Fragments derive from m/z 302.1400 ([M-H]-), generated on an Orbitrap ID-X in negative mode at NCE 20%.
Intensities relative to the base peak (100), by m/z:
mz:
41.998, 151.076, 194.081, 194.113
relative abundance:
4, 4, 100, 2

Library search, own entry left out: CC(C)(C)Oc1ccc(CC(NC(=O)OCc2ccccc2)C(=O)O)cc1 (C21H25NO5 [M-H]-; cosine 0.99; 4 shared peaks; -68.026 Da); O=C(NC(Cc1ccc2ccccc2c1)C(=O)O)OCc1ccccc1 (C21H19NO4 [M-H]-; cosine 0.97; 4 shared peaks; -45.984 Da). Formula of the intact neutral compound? C17H21NO4. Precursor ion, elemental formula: C17H20NO4-. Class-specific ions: 41.998 = cyanate. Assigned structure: O=C(NC(C(=O)O)C(C1CC1)C1CC1)OCc1ccccc1.
